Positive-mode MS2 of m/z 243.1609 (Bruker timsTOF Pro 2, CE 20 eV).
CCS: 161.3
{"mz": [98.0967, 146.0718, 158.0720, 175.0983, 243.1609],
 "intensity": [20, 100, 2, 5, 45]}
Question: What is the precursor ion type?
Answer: [M+H-CH3OH]+
Question: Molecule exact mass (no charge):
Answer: 274.1794
Question: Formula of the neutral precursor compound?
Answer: C15H22N4O
Question: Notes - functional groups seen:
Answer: methoxy, secondary amine, benzene ring
Question: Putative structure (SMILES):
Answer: CCC(C)(CNCc1nncn1-c1ccccc1)OC
Question: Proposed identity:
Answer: (2-methoxy-2-methylbutyl)[(4-phenyl-4H-1,2,4-triazol-3-yl)methyl]amine
